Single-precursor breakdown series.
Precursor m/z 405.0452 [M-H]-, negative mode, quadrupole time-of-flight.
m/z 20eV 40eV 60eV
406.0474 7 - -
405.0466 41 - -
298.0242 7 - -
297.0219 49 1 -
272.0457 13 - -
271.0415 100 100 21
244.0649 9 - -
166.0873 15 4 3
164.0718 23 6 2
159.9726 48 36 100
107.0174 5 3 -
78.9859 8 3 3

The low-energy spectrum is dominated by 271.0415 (C12H13Cl2N2O-), the high-energy spectrum by 159.9726 (C6H4Cl2N-).
FRAGMENTS	271.0415 C12H13Cl2N2O-, 166.0873 C9H12NO2-, 164.0718 C9H10NO2-, 159.9726 C6H4Cl2N-
FORMULA	C16H20Cl2N2O4S
SMILES	CC(C(=O)N1CCCCC1C(=O)Nc1ccc(Cl)c(Cl)c1)S(C)(=O)=O
